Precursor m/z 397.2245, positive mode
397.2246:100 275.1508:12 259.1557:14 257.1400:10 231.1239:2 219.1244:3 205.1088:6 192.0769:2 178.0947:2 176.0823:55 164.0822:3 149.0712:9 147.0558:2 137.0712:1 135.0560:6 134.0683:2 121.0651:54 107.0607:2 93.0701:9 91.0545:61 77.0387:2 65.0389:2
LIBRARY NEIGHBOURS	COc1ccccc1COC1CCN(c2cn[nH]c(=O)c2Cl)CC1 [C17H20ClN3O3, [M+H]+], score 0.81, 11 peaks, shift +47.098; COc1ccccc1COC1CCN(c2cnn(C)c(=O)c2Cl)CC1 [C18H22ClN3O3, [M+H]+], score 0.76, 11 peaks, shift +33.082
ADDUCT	[M+H]+
CANDIDATE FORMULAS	C22H28N4O3 (+2.7 ppm), C17H37ClN4S2 (+6.1 ppm), C19H29F5N2O (-7.0 ppm), C14H27F3N8O2 (-9.3 ppm); 63 CHNOPSFCl formulas within 10 ppm
FORMULA	C22H28N4O3
FRAGMENTS	176.0823 C9H10N3O+; 121.0651 C8H9O+; 91.0545 C7H7+
DIAGNOSTIC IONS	91.0545 = benzyl/tropylium, 77.0387 = phenyl
SMILES	COc1ccccc1COC1CCN(Cc2nc(N)c3c(C)c(C)oc3n2)CC1
NAME	2-({4-[(2-methoxyphenyl)methoxy]piperidin-1-yl}methyl)-5,6-dimethylfuro[2,3-d]pyrimidin-4-amine
INSTRUMENT	Bruker timsTOF Pro 2
COLLISION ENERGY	20/40/60 eV combined
CCS	206.4
